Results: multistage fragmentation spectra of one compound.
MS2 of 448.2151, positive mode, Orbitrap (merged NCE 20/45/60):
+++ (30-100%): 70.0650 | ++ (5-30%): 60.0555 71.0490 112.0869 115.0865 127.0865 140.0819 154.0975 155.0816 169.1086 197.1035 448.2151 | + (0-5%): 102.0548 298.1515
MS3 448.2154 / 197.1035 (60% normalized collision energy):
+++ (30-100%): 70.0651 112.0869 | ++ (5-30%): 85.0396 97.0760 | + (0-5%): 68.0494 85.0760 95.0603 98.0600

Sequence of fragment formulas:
C16H30N7O8+, minus C8H17N3O6 gives C8H13N4O2+
What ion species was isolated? [M+H]+. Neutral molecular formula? C16H29N7O8. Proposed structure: NC(N)=NCCCC(N)C(=O)NCC(=O)NC(CCC(=O)O)C(=O)NC(CO)C(=O)O. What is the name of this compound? Arg-gly-glu-ser.
